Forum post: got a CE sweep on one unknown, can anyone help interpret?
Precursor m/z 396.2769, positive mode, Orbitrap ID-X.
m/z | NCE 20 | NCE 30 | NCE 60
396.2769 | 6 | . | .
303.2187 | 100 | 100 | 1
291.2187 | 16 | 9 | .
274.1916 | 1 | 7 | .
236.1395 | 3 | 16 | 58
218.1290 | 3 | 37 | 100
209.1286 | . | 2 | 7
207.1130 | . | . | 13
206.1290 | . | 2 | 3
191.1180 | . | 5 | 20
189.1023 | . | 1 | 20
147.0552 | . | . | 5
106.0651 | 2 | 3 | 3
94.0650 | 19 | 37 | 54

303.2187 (C17H27N4O+) rules the low-energy spectrum, and 218.1290 (C12H16N3O+) rules the high-energy one.
Adduct: [M+H]+
Fragments: 303.2187 C17H27N4O+; 291.2187 C16H27N4O+; 218.1290 C12H16N3O+; 191.1180 C11H15N2O+; 189.1023 C11H13N2O+; 94.0650 C6H8N+
Formula: C23H33N5O
Smiles: CCCn1nc(C(=O)N2CCCCC2)c2c1CCC(NCCc1ccncc1)C2
